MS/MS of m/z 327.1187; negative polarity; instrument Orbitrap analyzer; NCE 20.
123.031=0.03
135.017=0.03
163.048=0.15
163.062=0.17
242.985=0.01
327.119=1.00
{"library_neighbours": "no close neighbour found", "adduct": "[M-H]-", "candidate_formulas": "C13H15F3N6O (+0.1 ppm), C15H21FN2O3S (+0.9 ppm), C13H23F2O5P (+2.6 ppm); 31 CHNOPSFCl formulas within 5 ppm", "formula": "C13H15F3N6O", "smiles": "CCn1cc(C(=O)Nc2nnc(C)n2C2CC2)c(C(F)(F)F)n1", "name": "N-(4-cyclopropyl-5-methyl-4H-1,2,4-triazol-3-yl)-1-ethyl-3-(trifluoromethyl)-1H-pyrazole-4-carboxamide"}
